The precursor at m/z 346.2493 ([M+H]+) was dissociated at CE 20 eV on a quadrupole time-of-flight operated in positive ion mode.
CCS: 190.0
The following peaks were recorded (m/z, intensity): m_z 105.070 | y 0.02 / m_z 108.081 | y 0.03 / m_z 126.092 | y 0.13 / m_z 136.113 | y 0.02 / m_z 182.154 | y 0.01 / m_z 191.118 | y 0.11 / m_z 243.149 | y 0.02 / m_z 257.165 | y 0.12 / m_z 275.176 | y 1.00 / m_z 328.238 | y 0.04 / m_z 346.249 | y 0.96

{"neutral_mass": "345.2416", "precursor_ion": "C20H32N3O2+", "fragments": "275.176 C16H23N2O2+; 257.165 C16H21N2O+; 126.092 C7H12NO+", "formula": "C20H31N3O2", "rdbe": "7", "groups": "amide, alcohol, secondary amine, tertiary amine, benzene ring, piperidine", "smiles": "Cc1cccc(CNC(=O)CN2CCC(CO)(NCC3CC3)CC2)c1"}
